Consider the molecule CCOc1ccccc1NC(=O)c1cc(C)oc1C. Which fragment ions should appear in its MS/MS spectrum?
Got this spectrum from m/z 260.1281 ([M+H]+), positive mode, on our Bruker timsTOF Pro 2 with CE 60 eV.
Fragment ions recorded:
INTENSE [30-100%]:
81.0337 [C5H5O+] / 123.0446 [C7H7O2+]
MODERATE [5-30%]:
95.0487 [C6H7O+]
FAINT [0-5%]:
65.0389 [C5H5+] / 67.0553 [C5H7+] / 77.0398 [C6H5+] / 80.0492 [C5H6N+]
